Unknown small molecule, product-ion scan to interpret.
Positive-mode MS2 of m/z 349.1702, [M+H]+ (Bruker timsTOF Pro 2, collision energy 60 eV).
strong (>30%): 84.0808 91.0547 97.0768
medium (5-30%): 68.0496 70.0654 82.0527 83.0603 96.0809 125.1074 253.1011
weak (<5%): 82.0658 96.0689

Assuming [M+H]+, what neutral mass results? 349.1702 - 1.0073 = 348.1629 Da.
formula_candidates=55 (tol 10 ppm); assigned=C17H24N4O2S; error=+2.7 ppm; rdbe=8
Fragments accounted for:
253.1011 C12H17N2O2S+, loss of C5H8N2
97.0768 C5H9N2+, loss of C12H16N2O2S
91.0547 C7H7+, loss of C10H18N4O2S
84.0808 C5H10N+, loss of C12H15N3O2S
83.0603 C4H7N2+, loss of C13H18N2O2S
82.0527 C4H6N2+, loss of C13H19N2O2S
68.0496 C4H6N+, loss of C13H19N3O2S
Identified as 1-[3-(1H-imidazol-1-yl)propyl]-4-(4-methylbenzenesulfonyl)piperazine (C17H24N4O2S); SMILES: Cc1ccc(S(=O)(=O)N2CCN(CCCn3ccnc3)CC2)cc1
